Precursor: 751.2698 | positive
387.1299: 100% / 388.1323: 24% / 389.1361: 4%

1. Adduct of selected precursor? [2M+Na]+
2. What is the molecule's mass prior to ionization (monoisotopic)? 364.1399
3. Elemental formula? C19H19F3N2O2
4. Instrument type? Bruker timsTOF Pro 2
5. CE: stepped 20/40/60 eV
6. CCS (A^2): 259.6
